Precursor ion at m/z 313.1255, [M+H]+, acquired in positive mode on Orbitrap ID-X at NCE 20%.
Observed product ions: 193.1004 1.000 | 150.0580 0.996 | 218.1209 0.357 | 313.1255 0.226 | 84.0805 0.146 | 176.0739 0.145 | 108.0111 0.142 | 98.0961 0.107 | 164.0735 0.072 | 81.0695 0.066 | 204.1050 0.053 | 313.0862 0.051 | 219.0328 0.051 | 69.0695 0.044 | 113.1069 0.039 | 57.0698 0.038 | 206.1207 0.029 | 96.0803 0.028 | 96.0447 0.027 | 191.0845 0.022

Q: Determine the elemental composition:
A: C11H24N2O4S2
Q: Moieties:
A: sulfonamide; piperidine
Q: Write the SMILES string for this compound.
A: CCCCS(=O)(=O)N1CCCCC1CNS(C)(=O)=O
